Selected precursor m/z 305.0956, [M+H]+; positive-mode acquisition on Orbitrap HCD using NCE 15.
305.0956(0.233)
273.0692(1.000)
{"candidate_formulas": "C15H16N2O3S (+0.5 ppm), C15H13F5O (-1.1 ppm), C13H18FO5P (+2.4 ppm); 31 CHNOPSFCl formulas within 5 ppm", "formula": "C15H16N2O3S", "neutral_losses": "CH4O (methanol) to 273.0692", "smiles": "CCc1c(C)sc(NC(=O)c2ccncc2)c1C(=O)OC", "name": "methyl 4-ethyl-2-(isonicotinoylamino)-5-methyl-3-thiophenecarboxylate"}
